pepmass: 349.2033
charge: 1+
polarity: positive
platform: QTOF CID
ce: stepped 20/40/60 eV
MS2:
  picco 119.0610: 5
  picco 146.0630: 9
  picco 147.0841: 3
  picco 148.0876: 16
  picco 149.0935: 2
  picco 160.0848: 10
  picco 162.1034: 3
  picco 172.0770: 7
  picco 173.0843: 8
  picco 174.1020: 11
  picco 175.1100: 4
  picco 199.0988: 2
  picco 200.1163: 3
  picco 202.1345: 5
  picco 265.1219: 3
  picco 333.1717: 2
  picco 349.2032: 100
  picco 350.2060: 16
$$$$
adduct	[M+H]+
formula	C21H24N4O
smiles	COc1ccc2[nH]cc(C3CCN(c4ccnc(C5CC5)n4)CC3)c2c1
